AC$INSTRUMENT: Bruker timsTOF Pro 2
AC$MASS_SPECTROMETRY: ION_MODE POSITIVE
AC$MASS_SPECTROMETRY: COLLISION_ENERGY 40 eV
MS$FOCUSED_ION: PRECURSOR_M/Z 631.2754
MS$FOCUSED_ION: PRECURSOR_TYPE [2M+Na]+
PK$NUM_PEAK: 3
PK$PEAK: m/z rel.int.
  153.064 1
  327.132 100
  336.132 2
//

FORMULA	C16H20N2O4
GROUPS	amide, benzene ring, morpholine
SMILES	NC(=O)C1COCCN1C(=O)COc1ccc2c(c1)CCC2
NAME	4-[2-(2,3-dihydro-1H-inden-5-yloxy)acetyl]morpholine-3-carboxamide
